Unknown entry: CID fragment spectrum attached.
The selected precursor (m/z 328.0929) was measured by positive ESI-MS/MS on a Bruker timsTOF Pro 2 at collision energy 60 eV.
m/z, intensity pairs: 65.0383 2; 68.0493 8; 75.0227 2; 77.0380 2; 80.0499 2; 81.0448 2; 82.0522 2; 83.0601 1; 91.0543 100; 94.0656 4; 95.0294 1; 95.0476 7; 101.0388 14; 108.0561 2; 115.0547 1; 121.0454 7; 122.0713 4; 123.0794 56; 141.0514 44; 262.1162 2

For [M+H]+ the neutral molecule weighs 328.0929 - 1.0073 = 327.0856.
70 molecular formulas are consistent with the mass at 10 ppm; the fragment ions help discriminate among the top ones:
C12H9F4N7 +0.2 ppm, 99%
C14H15F2N3O2S +1.0 ppm, 100%
C11H14ClN7O3 +2.9 ppm, 100%
C13H14FN3O6 -3.2 ppm, 99%
C9H10F5N7O -3.3 ppm, 99%
The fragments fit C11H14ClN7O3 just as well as C14H15F2N3O2S, but the true formula is C14H15F2N3O2S (+1.0 ppm, RDBE 8).
The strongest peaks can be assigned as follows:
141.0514 C8H7F2+, loss of C6H9N3O2S
122.0713 C6H8N3+, loss of C8H8F2O2S
101.0388 C8H5+, loss of C6H11F2N3O2S
91.0543 C7H7+, loss of C7H9F2N3O2S; benzyl/tropylium
Fragmentation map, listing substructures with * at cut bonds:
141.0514 *Cc1ccc(C(F)F)cc1
122.0713 *Cc1nc(C2CC2)n[nH]1
91.0543 *Cc1ccc(*)cc1
Final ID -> c1cc(CS(=O)(=O)Cc2nc(C3CC3)n[nH]2)ccc1C(F)F | C14H15F2N3O2S
